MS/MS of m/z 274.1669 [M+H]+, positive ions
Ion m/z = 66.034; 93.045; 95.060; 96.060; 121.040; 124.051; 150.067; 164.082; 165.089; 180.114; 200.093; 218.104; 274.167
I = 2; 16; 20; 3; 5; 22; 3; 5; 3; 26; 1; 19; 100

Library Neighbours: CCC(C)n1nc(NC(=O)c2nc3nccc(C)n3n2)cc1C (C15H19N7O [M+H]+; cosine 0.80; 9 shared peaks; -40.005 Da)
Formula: C14H19N5O
Fragments: 218.104 C10H12N5O+; 180.114 C9H14N3O+; 124.051 C5H6N3O+; 95.060 C5H7N2+; 93.045 C5H5N2+
Neutral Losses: C4H8 (butene) to 218.104
Smiles: Cc1cnc(C(=O)Nc2cc(C(C)(C)C)nn2C)cn1
Instrument: Bruker timsTOF Pro 2
Collision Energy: 20/40/60 eV combined
Ccs: 170.8
